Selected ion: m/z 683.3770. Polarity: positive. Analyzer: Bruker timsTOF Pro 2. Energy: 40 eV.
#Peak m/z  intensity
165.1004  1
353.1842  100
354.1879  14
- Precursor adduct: [2M+Na]+
- Uncharged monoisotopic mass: 330.1943
- Neutral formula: C19H26N2O3
- Precursor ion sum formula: C38H52N4NaO6+
- Which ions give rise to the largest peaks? 353.1842 C19H26N2NaO3+
- Connectivity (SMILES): c1c(OCC(=O)N2CCCCC2C(=O)NC)ccc2c1CCCC2
